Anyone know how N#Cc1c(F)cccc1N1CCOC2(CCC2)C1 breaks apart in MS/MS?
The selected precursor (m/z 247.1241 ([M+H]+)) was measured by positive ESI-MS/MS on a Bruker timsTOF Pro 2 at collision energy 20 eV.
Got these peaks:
strong (>30%): 163.067 186.072 203.098 247.124
medium (5-30%): 205.078 212.087 219.093 220.109
CCS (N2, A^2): 150.9
